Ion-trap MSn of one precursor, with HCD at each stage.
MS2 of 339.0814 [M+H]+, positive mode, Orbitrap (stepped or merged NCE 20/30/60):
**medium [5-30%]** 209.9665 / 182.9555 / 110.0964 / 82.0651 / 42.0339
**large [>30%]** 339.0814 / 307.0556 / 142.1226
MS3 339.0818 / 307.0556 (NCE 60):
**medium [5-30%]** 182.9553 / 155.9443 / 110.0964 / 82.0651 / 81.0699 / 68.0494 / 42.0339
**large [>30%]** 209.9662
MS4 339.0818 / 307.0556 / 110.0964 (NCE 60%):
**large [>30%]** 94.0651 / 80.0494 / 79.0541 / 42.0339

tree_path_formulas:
C14H20BrN4O+, minus CH4O gives C13H16BrN4+, minus C6H4BrN3 gives C7H12N+
Formula	C14H19BrN4O
Smiles	COCC1(CNc2ncc(Br)cc2C#N)CCNCC1
Name	5-bromo-2-({[4-(methoxymethyl)piperidin-4-yl]methyl}amino)pyridine-3-carbonitrile
